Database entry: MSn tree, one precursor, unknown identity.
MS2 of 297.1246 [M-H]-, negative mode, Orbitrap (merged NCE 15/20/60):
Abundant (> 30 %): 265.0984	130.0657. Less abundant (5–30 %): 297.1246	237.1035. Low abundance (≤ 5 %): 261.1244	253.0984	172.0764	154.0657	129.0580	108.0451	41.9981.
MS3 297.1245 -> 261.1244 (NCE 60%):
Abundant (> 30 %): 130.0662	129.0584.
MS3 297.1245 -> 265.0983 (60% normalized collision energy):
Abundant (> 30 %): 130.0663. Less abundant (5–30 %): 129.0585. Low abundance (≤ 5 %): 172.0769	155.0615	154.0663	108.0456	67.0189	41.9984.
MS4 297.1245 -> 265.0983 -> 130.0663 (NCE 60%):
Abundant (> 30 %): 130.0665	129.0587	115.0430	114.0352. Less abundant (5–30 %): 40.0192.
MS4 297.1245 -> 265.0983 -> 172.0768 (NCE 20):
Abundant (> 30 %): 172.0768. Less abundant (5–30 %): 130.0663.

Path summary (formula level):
C17H17N2O3- -(C3)-> C14H17N2O3-
C17H17N2O3- -(CH4O)-> C16H13N2O2- -(C7H5NO2)-> C9H8N-
C17H17N2O3- -(CH4O)-> C16H13N2O2- -(C5H3NO)-> C11H10NO-
FORMULA: C17H18N2O3
SMILES: COCC(NC(=O)c1cc2cccc(C)c2[nH]1)c1ccco1
